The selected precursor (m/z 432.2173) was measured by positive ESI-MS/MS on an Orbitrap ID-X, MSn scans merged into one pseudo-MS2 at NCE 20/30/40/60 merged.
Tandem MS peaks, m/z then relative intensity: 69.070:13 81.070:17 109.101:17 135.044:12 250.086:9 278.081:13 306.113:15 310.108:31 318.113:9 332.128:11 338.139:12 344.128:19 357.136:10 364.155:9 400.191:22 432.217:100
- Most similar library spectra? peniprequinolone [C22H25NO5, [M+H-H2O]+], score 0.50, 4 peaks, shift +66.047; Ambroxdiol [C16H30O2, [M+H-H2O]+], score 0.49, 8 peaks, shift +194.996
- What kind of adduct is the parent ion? [M+H-H2O]+
- Give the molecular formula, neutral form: C27H31NO5
- Peak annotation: 400.191 C26H26NO3+, 344.128 C22H18NO3+, 310.108 C18H16NO4+, 306.113 C19H16NO3+, 278.081 C17H12NO3+, 109.101 C8H13+, 81.070 C6H9+, 69.070 C5H9+
- Do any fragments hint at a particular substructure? 69.070 = prenyl cation
- Identify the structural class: Quinolines and derivatives / Phenylquinolines
- Structural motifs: lactam; alcohol; methoxy; benzene ring; prenyl
- Inferred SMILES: COc1ccc(C2(O)c3c(ccc4c3OC(C)(CCC=C(C)C)C=C4)NC(=O)C2OC)cc1
